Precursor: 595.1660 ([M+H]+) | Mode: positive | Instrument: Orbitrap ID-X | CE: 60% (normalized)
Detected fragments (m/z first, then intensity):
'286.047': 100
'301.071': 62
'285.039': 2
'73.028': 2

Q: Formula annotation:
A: C27H30O15
Q: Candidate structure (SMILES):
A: COc1c(OC2OC(COC3OCC(O)C(O)C3O)C(O)C(O)C2O)cc2occ(-c3ccc(O)cc3)c(=O)c2c1O
Q: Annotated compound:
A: Tectorigenin 7-O-xylosylglucoside
